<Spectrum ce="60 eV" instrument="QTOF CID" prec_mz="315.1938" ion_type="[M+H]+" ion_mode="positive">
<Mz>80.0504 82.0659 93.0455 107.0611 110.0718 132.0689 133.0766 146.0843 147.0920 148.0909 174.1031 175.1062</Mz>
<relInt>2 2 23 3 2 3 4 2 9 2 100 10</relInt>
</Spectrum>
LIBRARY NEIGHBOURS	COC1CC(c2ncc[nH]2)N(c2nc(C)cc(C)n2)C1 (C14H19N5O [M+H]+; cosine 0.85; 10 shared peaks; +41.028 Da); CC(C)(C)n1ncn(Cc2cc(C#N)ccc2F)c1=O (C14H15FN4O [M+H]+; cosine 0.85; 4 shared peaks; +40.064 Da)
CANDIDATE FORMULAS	C8H24ClFN10 (+2.3 ppm), C15H27ClN4O (-2.6 ppm), C16H22N6O (+3.2 ppm), C21H24F2 (+6.1 ppm), C17H27FO4 (-9.0 ppm); 22 CHNOPSFCl formulas within 10 ppm
FORMULA	C16H22N6O
SMILES	COC1CC(c2nnc3n2CCC3)N(c2ncc(C)c(C)n2)C1
